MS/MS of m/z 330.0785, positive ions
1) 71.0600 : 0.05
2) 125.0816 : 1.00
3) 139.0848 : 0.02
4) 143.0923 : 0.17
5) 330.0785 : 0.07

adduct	[M+H]+
formula	C12H16ClN5O2S
fragments	125.0816 C5H9N4+
rdbe	7
smiles	c1(C)cc(S(=O)(=O)NCc2nc(N(C)C)n[nH]2)ccc1Cl
name	4-chloro-N-{[5-(dimethylamino)-4H-1,2,4-triazol-3-yl]methyl}-3-methylbenzene-1-sulfonamide
instrument	Orbitrap ID-X
collision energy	NCE 30
